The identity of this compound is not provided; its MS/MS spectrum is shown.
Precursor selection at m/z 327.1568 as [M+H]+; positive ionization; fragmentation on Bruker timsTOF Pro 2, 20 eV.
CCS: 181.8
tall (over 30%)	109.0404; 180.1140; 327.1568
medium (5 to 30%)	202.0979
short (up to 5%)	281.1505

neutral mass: 326.1491
precursor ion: C16H19N6O2+
fragments: 202.0979 C11H12N3O+, 180.1140 C9H14N3O+, 109.0404 C5H5N2O+
formula: C16H18N6O2
rdbe: 11
groups: amide; pyridine; imidazole
name: 1-methyl-N-{2-methyl-1-[3-(pyridin-3-yl)-1,2,4-oxadiazol-5-yl]propyl}-1H-imidazole-4-carboxamide
smiles: CC(C)C(NC(=O)c1cn(C)cn1)c1nc(-c2cccnc2)no1
